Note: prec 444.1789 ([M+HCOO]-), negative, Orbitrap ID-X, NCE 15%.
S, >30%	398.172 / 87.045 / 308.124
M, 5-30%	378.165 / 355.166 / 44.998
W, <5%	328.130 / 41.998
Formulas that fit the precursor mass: C18H26FN3O6 (+0.3 ppm), C21H34ClNS2 (-3.6 ppm), C12H27F5N5O2P (-3.9 ppm), C17H31ClFNO6 (-4.2 ppm), C18H29ClF3NO3 (+4.7 ppm); 45 CHNOPSFCl formulas within 5 ppm
Formula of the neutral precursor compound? C18H26FN3O6
Fragment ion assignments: 398.172 C18H25FN3O6-, 308.124 C14H18N3O5-, 87.045 C4H7O2-
Molecule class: Pyrimidine 2-deoxyribonucleosides
Deduced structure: CC(C)C(=O)OCC1OC(n2ccc(N)nc2=O)C(C)(F)C1OC(=O)C(C)C
Name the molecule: Mericitabine
